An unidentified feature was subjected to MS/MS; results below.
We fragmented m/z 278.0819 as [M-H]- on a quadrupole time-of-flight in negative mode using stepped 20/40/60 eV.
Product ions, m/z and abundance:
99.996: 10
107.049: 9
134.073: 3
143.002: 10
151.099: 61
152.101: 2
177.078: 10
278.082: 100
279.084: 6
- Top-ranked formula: C12H14ClN5O
- Structure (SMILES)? O=C(c1cc(Cl)c[nH]1)N1CCCCC1c1nc[nH]n1
